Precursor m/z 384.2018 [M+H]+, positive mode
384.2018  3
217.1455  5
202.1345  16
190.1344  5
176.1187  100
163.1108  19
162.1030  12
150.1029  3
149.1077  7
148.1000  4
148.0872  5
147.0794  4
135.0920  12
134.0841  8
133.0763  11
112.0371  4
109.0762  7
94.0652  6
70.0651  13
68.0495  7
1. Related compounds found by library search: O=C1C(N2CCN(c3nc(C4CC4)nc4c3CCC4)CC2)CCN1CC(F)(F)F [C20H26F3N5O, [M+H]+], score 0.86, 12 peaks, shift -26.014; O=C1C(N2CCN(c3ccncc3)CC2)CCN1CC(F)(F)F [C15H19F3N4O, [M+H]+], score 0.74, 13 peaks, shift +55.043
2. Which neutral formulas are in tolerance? C19H29NO7 (+0.3 ppm), C12H26F5N5O3 (-2.8 ppm), C20H25N5O3 (-3.2 ppm), C18H24F3N5O (+3.2 ppm), C11H27FN9O3P (-3.5 ppm); 28 CHNOPSFCl formulas within 5 ppm
3. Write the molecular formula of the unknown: C18H24F3N5O
4. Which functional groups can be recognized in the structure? lactam; tertiary amine; piperazine; pyrimidine; trifluoromethyl
5. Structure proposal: Cc1cc(N2CCN(C3CCN(CC(F)(F)F)C3=O)CC2)nc(C2CC2)n1
6. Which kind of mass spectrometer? Orbitrap ID-X
7. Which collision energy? NCE 60
